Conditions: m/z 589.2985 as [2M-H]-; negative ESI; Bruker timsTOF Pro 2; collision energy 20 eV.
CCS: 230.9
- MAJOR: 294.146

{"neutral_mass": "295.1532", "formula": "C14H21N3O4", "fragments": "294.146 C14H20N3O4-"}
